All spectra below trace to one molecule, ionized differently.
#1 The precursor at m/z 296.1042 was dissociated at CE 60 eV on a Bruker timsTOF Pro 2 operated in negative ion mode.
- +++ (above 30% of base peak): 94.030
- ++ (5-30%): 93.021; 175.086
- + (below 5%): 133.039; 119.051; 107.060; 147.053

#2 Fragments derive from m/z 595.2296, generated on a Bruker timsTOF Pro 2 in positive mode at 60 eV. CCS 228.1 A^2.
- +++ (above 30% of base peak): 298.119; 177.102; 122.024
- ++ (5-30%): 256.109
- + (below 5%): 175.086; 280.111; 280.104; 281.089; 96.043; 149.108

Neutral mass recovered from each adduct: 297.1115 from 296.1042 as [M-H]-, 297.1112 from 595.2296 as [2M+H]+.
- Candidate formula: C16H15N3O3
- Key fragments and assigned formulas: from the [2M+H]+ precursor, 298.119 C16H16N3O3+; 256.109 C14H14N3O2+; 177.102 C10H13N2O+; 122.024 C6H4NO2+
- Connectivity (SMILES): O=C(Nc1ccc(N2CCCC2=O)cc1)c1ccc(O)nc1
- Chemical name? 6-hydroxy-N-[4-(2-oxopyrrolidin-1-yl)phenyl]pyridine-3-carboxamide
